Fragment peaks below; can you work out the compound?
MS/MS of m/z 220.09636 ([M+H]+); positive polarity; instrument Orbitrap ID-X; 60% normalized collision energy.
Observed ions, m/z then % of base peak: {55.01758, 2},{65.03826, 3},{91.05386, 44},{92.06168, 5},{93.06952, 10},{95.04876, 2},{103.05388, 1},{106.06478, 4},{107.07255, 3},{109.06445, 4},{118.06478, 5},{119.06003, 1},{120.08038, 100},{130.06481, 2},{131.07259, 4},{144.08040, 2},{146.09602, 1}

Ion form [M+H]+; neutral M computed as 220.09636 - 1.0073 = 219.0891.
5 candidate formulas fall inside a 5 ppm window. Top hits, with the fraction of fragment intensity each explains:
C10H15F2NS -1.1 ppm, 87%
C7H14ClN5O +1.8 ppm, 15%
C12H13NO3 -2.1 ppm, 99%
C6H14N5O2P +2.6 ppm, 75%
Anyone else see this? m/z 55.01758 fits C3H3O+ from C12H13NO3 but nothing from C10H15F2NS.
Formula C12H13NO3 matches the most product ion signal (-2.1 ppm, 7 rings plus double bonds).
Subformula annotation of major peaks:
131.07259 C9H9N+, loss of C3H5O3
120.08038 C8H10N+, loss of C4H4O3
118.06478 C8H8N+, loss of C4H6O3
106.06478 C7H8N+, loss of C5H6O3
93.06952 C7H9+, loss of C5H5NO3
92.06168 C7H8+, loss of C5H6NO3
91.05386 C7H7+, loss of C5H7NO3
Result: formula C12H13NO3, SMILES Cc1ccccc1N1CC(C(=O)O)CC1=O
